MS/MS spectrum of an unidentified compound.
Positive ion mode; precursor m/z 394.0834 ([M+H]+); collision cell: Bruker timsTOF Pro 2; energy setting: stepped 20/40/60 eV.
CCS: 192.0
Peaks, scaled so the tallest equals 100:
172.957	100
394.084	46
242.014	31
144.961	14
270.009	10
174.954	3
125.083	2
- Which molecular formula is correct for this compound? C17H17Cl2N5O2
- What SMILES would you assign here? O=C(C1CCCN1C(=O)c1ccc(Cl)c(Cl)c1)N1CCn2cnnc2C1
